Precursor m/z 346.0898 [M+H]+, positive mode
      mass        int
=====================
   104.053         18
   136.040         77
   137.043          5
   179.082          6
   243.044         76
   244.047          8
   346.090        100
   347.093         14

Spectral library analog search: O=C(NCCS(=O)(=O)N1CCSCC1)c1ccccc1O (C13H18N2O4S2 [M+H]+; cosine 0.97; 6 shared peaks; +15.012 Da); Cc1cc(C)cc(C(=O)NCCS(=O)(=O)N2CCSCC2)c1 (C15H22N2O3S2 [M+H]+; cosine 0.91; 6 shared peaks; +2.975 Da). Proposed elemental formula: C13H19N3O4S2. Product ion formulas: 243.044 C9H11N2O4S+, 179.082 C9H11N2O2+, 136.040 C7H6NO2+, 104.053 C4H10NS+. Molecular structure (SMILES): COc1ccc(C(=O)NCCS(=O)(=O)N2CCSCC2)cn1. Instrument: Bruker timsTOF Pro 2. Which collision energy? 20 eV. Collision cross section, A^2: 185.0.
